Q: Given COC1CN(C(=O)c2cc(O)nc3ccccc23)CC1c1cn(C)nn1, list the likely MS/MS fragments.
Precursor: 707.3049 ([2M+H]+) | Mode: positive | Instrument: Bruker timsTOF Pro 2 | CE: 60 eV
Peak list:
TALL, > 30 %:
172.042 [C10H6NO2+]; 354.157 [C18H20N5O3+]
MEDIUM, 5–30 %:
111.069; 116.050 [C8H6N+]; 121.076 [C7H9N2+]; 122.084 [C7H10N2+]; 126.092; 138.091; 144.045 [C9H6NO+]; 200.059; 263.083; 279.101; 294.124; 326.151
